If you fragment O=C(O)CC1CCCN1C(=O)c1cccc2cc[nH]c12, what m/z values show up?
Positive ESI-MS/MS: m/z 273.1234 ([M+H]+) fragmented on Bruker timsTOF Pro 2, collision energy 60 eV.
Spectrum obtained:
Less abundant (5-30%): 89.0397 144.0452 [C9H6NO+]
Abundant (>30%): 116.0501 [C8H6N+]
Collision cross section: 160.5
